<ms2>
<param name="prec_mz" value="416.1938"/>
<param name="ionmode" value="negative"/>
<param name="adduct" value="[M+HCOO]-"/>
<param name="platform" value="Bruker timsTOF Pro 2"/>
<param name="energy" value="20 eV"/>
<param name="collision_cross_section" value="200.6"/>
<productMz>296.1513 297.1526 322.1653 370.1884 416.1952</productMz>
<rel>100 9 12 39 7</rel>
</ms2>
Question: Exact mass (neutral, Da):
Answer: 371.1957
Question: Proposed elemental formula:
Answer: C19H25N5O3
Question: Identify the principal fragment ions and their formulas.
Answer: 370.1884 C19H24N5O3-; 296.1513 C16H18N5O-
Question: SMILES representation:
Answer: CC(C)Oc1cccc(CN(C)c2ncnc3c2ncn3C(CO)CO)c1
Question: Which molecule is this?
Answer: 2-{6-[methyl({[3-(propan-2-yloxy)phenyl]methyl})amino]-9H-purin-9-yl}propane-1,3-diol
